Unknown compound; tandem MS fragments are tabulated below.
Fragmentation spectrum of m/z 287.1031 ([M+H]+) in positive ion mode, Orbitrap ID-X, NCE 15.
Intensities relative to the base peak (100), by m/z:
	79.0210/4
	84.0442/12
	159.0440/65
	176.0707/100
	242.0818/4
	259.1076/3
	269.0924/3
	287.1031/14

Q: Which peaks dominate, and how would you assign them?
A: 242.0818 C14H12NO3+, 176.0707 C10H10NO2+, 159.0440 C10H7O2+, 84.0442 C4H6NO+
Q: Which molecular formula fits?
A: C15H14N2O4
Q: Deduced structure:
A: Cc1ccc2oc(C(=O)NC3CCC(=O)NC3=O)cc2c1
